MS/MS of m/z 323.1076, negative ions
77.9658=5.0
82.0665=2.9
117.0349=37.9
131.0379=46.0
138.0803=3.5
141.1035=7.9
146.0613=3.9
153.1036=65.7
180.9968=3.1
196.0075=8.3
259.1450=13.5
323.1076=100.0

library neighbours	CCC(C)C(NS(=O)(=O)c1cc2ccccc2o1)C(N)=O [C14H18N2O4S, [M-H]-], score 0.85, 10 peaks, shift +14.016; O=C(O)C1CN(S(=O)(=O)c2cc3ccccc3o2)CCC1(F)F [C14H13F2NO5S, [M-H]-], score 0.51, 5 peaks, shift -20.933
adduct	[M-H]-
formula	C15H20N2O4S
fragments	196.0075 C8H6NO3S-, 180.9968 C8H5O3S-, 141.1035 C7H13N2O-, 117.0349 C8H5O-, 77.9658 NO2S-
smiles	CNC(=O)C(CC(C)C)NS(=O)(=O)c1cc2ccccc2o1
name	2-(1-benzofuran-2-sulfonamido)-N,4-dimethylpentanamide
instrument	Bruker timsTOF Pro 2
collision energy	stepped 20/40/60 eV
ccs	174.3
